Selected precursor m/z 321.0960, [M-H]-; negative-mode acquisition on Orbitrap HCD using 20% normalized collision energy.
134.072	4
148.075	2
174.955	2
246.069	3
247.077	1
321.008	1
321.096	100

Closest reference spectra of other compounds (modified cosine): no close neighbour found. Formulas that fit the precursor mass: C13H18N6S2 (-0.5 ppm), C11H18F4O6 (-2.1 ppm), C8H21F2N4O3PS (-2.3 ppm), C9H21ClF2N4O2S (-2.8 ppm), C8H18F3N4O4P (+4.7 ppm); 32 CHNOPSFCl formulas within 5 ppm. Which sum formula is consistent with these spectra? C13H18N6S2. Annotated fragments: 246.069 C10H10N6S-. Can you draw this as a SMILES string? CCCSCc1nnc2sc(-c3cc(C(C)C)[nH]n3)nn12.
